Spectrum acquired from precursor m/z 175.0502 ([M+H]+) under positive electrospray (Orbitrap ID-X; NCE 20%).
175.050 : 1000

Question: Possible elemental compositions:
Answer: C9H6N2O2 (0.0 ppm), C6H10ClF3 (+3.5 ppm), C4H7ClN6 (+4.9 ppm)
Question: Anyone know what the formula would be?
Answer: C9H6N2O2
Question: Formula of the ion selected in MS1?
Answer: C9H7N2O2+
Question: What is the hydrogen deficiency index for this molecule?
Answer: 8
